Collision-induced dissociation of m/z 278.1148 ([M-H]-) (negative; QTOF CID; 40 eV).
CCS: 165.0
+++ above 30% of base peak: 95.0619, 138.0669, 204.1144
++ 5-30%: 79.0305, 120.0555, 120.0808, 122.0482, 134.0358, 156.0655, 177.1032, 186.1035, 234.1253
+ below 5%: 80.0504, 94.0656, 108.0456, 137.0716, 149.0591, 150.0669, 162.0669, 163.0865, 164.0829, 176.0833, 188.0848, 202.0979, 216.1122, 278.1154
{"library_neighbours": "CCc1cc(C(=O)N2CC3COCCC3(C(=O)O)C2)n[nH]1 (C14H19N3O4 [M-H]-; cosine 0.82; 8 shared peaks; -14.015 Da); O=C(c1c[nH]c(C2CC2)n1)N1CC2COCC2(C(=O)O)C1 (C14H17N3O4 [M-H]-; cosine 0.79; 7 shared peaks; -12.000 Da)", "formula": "C13H17N3O4", "precursor_ion": "C13H16N3O4-", "fragments": "234.1253 C12H16N3O2-, 204.1144 C11H14N3O-, 186.1035 C11H12N3-, 138.0669 C6H8N3O-, 95.0619 C5H7N2-", "rdbe": "7", "smiles": "Cc1n[nH]c(C(=O)N2CC3COCC3(C(=O)O)C2)c1C"}
